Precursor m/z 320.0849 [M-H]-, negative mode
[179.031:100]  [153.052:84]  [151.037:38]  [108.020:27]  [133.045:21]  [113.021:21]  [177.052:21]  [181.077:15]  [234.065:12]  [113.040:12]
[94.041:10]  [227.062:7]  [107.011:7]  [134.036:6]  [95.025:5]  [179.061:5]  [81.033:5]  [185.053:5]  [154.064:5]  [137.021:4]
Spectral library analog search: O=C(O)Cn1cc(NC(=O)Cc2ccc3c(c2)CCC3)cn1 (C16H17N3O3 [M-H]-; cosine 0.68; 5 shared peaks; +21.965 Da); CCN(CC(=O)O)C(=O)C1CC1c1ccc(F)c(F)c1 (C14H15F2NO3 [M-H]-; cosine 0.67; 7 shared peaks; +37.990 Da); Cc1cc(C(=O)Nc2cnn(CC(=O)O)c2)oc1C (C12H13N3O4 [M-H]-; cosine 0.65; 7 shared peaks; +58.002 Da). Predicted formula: C15H13F2N3O3. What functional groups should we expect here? carboxylic acid, amide, benzene ring, pyrazole, aryl fluoride. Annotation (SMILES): O=C(O)Cn1cc(NC(=O)C2CC2c2ccc(F)c(F)c2)cn1. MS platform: Bruker timsTOF Pro 2. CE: 40 eV. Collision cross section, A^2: 180.3.
